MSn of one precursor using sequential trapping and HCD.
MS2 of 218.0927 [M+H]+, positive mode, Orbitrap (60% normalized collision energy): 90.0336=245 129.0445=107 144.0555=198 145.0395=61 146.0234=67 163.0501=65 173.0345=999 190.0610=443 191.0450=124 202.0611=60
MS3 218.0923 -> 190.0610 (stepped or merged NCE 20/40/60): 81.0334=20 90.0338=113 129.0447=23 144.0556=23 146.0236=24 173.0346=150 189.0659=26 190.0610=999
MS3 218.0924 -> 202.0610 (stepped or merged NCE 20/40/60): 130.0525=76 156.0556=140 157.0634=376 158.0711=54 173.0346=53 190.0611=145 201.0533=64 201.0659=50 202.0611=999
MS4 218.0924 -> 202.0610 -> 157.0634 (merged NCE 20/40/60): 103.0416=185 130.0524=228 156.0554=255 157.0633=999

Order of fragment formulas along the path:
C11H12N3O2+ -(C2H4)-> C9H8N3O2+
C11H12N3O2+ -(CH4)-> C10H8N3O2+ -(CHO2)-> C9H7N3+
{"formula": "C11H11N3O2", "name": "4-(ethylamino)quinazoline-7-carboxylic acid", "smiles": "CCNc1ncnc2cc(C(=O)O)ccc12"}
